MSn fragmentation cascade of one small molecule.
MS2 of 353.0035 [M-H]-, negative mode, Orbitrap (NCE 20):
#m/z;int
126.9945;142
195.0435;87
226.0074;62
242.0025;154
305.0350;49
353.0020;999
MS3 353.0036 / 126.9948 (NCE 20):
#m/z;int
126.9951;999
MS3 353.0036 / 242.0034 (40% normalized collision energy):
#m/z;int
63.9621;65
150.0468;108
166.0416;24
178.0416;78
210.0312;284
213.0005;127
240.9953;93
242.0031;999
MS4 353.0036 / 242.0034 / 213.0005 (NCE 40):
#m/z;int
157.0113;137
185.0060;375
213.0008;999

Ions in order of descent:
C19H10ClO3S-, minus C6H4Cl gives C13H6O3S-, minus CHO gives C12H5O2S-
Question: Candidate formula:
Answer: C19H11ClO3S
Question: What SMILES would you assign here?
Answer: O=C1C([S+]([O-])c2ccc(Cl)cc2)=C(O)c2cccc3cccc1c23
